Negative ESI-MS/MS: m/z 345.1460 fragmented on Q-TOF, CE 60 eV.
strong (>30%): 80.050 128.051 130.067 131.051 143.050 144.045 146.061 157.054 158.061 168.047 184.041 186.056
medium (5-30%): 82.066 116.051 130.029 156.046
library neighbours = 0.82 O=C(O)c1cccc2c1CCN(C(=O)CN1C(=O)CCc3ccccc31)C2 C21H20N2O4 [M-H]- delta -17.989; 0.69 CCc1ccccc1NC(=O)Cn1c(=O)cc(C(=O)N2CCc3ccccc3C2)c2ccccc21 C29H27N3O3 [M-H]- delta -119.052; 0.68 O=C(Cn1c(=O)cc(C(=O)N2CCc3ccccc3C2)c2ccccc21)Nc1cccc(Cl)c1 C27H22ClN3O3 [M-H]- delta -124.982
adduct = [M-H]-
formula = C18H22N2O5
precursor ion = C18H21N2O5-
fragments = 186.056 C11H8NO2-; 168.047 C11H6NO-; 158.061 C10H8NO-; 157.054 C10H7NO-; 146.061 C9H8NO-; 144.045 C9H6NO-; 131.051 C9H7O-; 128.051 C9H6N-
smiles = COCC1(C(=O)O)CCCN1C(=O)CN1C(=O)CCc2ccccc21
